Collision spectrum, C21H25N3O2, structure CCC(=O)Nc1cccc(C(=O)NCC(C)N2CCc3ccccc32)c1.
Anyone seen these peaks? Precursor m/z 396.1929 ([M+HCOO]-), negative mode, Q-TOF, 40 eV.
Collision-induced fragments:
strong (>30%): 148.077 [C9H10NO-] 350.187 [C21H24N3O2-]
medium (5-30%): 116.050 [C8H6N-] 118.066 [C8H8N-] 231.113 [C13H15N2O2-] 294.161 [C18H20N3O-]
weak (<5%): 92.050 [C6H6N-] 175.086 [C10H11N2O-]
Collision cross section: 211.1
